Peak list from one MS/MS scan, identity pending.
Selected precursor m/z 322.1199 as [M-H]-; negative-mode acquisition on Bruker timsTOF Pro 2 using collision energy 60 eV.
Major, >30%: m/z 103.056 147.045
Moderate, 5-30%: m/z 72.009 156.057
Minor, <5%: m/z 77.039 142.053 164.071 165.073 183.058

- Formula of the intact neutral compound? C18H17N3O3
- Predicted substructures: carboxylic acid; amide; benzene ring; pyridine; imidazole
- Give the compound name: (2R)-2-(2-{imidazo[1,2-a]pyridin-2-yl}acetamido)-3-phenylpropanoic acid
- SMILES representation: O=C(Cc1cn2ccccc2n1)NC(Cc1ccccc1)C(=O)O
